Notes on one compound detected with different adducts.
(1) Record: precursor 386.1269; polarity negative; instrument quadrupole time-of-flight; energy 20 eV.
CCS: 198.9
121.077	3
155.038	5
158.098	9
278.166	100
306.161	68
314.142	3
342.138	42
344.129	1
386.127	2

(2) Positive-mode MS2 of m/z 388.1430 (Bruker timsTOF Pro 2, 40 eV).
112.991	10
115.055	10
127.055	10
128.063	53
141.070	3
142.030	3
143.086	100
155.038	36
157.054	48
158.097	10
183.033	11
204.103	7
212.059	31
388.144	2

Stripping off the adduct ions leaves 387.1342 from 386.1269 as [M-H]-, 387.1357 from 388.1430 as [M+H]+.
FORMULA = C20H22ClN3O3
FRAGMENTS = from the [M-H]- precursor, 342.138 C19H21ClN3O-, 306.161 C19H20N3O-, 278.166 C18H20N3-, 158.098 C11H12N-, 155.038 C7H8ClN2-
SMILES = CC(C)c1ncc(Cl)c(C(=O)N2CCC(C(=O)O)(c3ccccc3)CC2)n1
